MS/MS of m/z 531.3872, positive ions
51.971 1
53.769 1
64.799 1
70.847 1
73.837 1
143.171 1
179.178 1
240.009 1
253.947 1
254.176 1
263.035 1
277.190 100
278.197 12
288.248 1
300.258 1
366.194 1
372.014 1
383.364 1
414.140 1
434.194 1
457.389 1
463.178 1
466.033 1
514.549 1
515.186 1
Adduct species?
[2M+Na]+
Best-fit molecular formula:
C14H26N2O2
Assigned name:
N-cyclopentyl-2-[4-(1-hydroxyethyl)piperidin-1-yl]acetamide
Can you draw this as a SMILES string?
CC(O)C1CCN(CC(=O)NC2CCCC2)CC1
Which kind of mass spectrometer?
Bruker timsTOF Pro 2
Which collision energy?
stepped 20/40/60 eV
CCS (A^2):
235.1
